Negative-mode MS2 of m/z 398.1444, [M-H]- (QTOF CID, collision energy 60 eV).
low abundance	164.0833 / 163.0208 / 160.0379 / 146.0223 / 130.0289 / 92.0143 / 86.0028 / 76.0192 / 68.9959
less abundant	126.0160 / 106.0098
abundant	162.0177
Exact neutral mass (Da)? 399.1518. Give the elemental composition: C17H20F3N5O3. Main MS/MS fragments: 162.0177 C6H3F3NO-, 146.0223 C6H3F3N-, 126.0160 C6H2F2N-. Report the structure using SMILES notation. CCOc1nc(C(F)(F)F)ccc1C(=O)NC1CCc2nc(COC)nn2C1.
